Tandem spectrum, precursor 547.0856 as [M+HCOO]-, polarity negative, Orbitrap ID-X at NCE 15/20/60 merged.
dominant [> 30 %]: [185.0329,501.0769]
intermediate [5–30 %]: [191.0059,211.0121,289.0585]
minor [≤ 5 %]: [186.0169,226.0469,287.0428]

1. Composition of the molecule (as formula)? C24H12F6N4O2
2. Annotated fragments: 501.0769 C24H11F6N4O2-, 211.0121 C9H2F3N2O-, 191.0059 C9HF2N2O-, 186.0169 C8H3F3NO-, 185.0329 C8H4F3N2-
3. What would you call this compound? DJ-V-159
4. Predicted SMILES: N#Cc1ccc(NC(=O)c2cccc(C(=O)Nc3ccc(C#N)c(C(F)(F)F)c3)c2)cc1C(F)(F)F
